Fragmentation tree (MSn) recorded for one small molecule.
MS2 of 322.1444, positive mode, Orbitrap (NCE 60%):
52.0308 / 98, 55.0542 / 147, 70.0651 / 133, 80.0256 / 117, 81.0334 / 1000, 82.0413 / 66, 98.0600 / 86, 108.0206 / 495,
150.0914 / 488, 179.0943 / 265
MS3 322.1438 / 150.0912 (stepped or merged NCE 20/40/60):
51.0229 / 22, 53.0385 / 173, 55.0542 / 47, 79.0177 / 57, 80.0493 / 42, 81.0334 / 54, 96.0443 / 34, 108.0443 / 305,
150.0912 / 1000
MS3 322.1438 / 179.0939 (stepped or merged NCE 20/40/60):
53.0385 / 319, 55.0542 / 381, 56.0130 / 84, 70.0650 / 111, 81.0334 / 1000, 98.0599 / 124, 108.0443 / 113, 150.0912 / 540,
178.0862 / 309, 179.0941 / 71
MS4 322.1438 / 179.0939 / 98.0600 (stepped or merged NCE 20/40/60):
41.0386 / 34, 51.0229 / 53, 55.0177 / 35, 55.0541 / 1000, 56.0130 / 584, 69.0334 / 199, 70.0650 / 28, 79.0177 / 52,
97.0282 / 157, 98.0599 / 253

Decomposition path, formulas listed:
C20H20NO3+, minus C11H8O2 gives C9H12NO+
C20H20NO3+, minus C10H7O gives C10H13NO2+, minus C5H5O gives C5H8NO+
Adduct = [M+H]+
Formula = C20H19NO3
Smiles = O=C(c1ccc(COc2cccc3ccccc23)o1)N1CCCC1
